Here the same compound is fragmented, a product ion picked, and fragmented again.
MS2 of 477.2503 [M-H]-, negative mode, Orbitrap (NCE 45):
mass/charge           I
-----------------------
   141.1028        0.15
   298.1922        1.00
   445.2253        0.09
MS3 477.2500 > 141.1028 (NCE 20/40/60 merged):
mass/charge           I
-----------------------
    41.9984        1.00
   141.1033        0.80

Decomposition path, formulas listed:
C27H33N4O4- -(C20H20N2O3)-> C7H13N2O-
Assigned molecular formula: C27H34N4O4. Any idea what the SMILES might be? c1(C(=O)N2CCC(CC(=O)NCCc3c[nH]c4ccc(C)cc34)CC2)[nH]c(C)c(C(=O)OC)c1C.
